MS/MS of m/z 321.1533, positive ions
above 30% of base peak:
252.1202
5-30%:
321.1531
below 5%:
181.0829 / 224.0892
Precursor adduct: [M+H]+
Possible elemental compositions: C16H18F2N4O (+3.6 ppm), C17H27Cl2F (-4.3 ppm), C16H26F2S2 (+5.1 ppm), C11H24F3N2O3P (-5.1 ppm), C15H20N4O4 (-7.6 ppm); 34 CHNOPSFCl formulas within 10 ppm
Elemental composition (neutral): C16H18F2N4O
Give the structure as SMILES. O=C(CCn1ccnn1)N1CCC(c2cccc(F)c2F)CC1
Name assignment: 1-[4-(2,3-difluorophenyl)piperidin-1-yl]-3-(1H-1,2,3-triazol-1-yl)propan-1-one
Instrument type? Bruker timsTOF Pro 2
Energy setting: 20 eV
Collision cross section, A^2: 172.1
